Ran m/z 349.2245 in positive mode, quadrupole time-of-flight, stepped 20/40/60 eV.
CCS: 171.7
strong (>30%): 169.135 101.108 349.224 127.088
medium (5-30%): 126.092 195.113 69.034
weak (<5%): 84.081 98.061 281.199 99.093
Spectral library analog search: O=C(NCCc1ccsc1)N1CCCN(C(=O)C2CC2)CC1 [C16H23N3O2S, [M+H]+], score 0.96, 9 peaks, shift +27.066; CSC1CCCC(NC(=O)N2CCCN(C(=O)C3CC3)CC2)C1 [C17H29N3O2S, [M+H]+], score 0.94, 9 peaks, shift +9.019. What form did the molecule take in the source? [M+H]+. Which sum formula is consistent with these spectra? C18H28N4O3. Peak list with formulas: 169.135 C9H17N2O+; 127.088 C6H11N2O+; 101.108 C5H13N2+. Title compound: 4-cyclopropanecarbonyl-N-[2-(3,5-dimethyl-1,2-oxazol-4-yl)propyl]-1,4-diazepane-1-carboxamide. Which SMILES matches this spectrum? Cc1noc(C)c1C(C)CNC(=O)N1CCCN(C(=O)C2CC2)CC1.
